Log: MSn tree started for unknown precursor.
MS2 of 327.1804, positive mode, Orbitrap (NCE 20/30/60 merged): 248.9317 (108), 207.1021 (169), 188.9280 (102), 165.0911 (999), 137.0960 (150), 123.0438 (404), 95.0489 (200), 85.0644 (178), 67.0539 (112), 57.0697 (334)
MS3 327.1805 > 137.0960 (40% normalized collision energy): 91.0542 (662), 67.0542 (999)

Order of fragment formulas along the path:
C17H27O6+ -(C8H14O5)-> C9H13O+
Which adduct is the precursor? [M+H]+. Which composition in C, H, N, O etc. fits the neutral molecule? C17H26O6. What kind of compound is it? Monoterpenoids. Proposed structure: CC(=O)OC1C=C(CO)C(=O)C(OC(=O)CC(C)C)C1C(C)C. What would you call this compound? [5-acetyloxy-3-(hydroxymethyl)-2-oxo-6-propan-2-ylcyclohex-3-en-1-yl] 3-methylbutanoate.
